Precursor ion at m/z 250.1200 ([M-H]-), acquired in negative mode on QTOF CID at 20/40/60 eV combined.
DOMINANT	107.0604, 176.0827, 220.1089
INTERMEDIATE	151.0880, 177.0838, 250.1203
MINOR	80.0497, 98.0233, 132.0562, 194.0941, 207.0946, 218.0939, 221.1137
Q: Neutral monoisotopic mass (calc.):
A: 251.1270
Q: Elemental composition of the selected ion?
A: C12H16N3O3-
Q: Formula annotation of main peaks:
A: 220.1089 C11H14N3O2-; 218.0939 C11H12N3O2-; 176.0827 C9H10N3O-; 151.0880 C8H11N2O-; 132.0562 C7H6N3-; 107.0604 C6H7N2-; 98.0233 C4H4NO2-
Q: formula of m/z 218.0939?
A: C11H12N3O2-
Q: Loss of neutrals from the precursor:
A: CH2O (formaldehyde) to 220.1089, C3H6O2 (C3H6O2 (methyl acetate or propionic acid)) to 176.0827
Q: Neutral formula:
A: C12H17N3O3
Q: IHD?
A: 6
Q: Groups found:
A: amide; pyrazole
Q: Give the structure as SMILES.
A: CC1Cc2c(C(=O)NC3COC3)n[nH]c2C(C)O1
